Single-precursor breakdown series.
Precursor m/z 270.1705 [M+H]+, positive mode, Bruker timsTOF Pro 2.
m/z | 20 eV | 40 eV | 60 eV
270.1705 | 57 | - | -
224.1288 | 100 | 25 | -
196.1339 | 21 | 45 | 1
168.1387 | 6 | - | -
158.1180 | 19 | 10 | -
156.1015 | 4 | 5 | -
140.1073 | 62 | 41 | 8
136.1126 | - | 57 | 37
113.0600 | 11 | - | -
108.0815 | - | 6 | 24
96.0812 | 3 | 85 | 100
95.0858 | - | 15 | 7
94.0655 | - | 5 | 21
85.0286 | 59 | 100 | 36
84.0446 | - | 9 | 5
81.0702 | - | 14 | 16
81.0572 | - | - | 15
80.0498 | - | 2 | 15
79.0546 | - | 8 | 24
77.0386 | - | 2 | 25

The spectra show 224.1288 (C12H18NO3+) as the strongest signal at low energy, with 96.0812 (C6H10N+) taking its place at high energy.
Write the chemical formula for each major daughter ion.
224.1288 C12H18NO3+, 196.1339 C11H18NO2+, 158.1180 C8H16NO2+, 140.1073 C8H14NO+, 136.1126 C9H14N+, 113.0600 C6H9O2+, 108.0815 C7H10N+, 96.0812 C6H10N+
So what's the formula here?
C14H23NO4
Give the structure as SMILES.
C1CCN(C(=O)C2CC2OCC)CC1CCC(=O)O
